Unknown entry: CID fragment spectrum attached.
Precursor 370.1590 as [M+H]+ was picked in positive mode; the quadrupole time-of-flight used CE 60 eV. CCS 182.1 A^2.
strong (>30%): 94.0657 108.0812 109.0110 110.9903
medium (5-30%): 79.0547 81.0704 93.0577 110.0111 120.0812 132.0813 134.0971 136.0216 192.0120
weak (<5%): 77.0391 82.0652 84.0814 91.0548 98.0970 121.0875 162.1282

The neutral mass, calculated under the [M+H]+ assumption, is 370.1590 - 1.0073 = 369.1517 Da.
Entry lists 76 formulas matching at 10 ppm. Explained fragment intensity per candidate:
C17H24FN3O3S -1.4 ppm, 99%
C20H23N3O2S +1.7 ppm, 99%
C10H21F2N9O2S +2.8 ppm, 97%
Equal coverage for C20H23N3O2S and C17H24FN3O3S in the MS/MS; the formula we report is C20H23N3O2S (+1.7 ppm, RDBE 11).
Fragment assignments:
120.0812 C8H10N+, loss of C12H14N2O2S
108.0812 C7H10N+, loss of C13H14N2O2S
94.0657 C6H8N+, loss of C14H16N2O2S
81.0704 C6H9+, loss of C14H15N3O2S
79.0547 C6H7+, loss of C14H17N3O2S
Formula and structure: C20H23N3O2S; C1CCCC(c2cccn2C)N(C(=O)Cc2coc(-c3cccs3)n2)C1
